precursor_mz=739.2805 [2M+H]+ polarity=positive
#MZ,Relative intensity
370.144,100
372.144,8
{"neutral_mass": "369.1358", "formula": "C16H23N3O5S", "instrument": "Bruker timsTOF Pro 2", "collision_energy": "20 eV", "ccs": "253.8"}
